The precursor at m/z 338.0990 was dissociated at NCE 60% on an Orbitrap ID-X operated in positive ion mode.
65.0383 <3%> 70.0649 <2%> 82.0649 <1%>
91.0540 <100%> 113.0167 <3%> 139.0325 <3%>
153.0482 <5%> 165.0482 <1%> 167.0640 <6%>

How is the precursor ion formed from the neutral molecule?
[M+H]+
Which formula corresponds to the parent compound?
C15H19N3O2S2
Structure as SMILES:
C1CC(CNS(=O)(=O)Cc2ccccc2)N(c2nccs2)C1
